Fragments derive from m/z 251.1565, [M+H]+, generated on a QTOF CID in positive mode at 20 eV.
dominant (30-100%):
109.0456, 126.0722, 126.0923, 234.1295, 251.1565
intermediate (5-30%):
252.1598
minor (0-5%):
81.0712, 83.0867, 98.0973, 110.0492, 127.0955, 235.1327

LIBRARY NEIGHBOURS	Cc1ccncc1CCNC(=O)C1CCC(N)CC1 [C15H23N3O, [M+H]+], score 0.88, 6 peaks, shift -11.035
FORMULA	C14H19FN2O
FRAGMENTS	234.1295 C14H17FNO+; 126.0923 C7H12NO+; 126.0722 C7H9FN+; 109.0456 C7H6F+; 98.0973 C6H12N+
SMILES	NC1CCCC(C(=O)NCc2cccc(F)c2)C1
